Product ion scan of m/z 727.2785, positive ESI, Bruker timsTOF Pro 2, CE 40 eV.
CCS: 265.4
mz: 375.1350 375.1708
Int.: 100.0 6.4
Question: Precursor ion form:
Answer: [2M+Na]+
Question: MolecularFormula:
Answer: C18H17FN6O
